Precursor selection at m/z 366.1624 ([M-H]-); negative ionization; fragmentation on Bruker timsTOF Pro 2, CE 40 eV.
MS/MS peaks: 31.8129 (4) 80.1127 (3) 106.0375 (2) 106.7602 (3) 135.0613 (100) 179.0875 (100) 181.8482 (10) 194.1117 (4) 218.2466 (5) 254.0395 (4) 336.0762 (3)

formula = C21H22FN3O2
groups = amide; benzene ring; imidazole; aryl fluoride
smiles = Cc1ccc2[nH]c(CNC(=O)C3(c4cccc(F)c4)CCOCC3)nc2c1
